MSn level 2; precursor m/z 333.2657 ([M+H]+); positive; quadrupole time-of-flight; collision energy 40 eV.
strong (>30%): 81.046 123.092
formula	C19H32N4O
groups	amide; tertiary amine; pyrazole
smiles	C(c1cnn(C(C)C)c1)N1CCCN(C(=O)C2CCCCC2)CC1
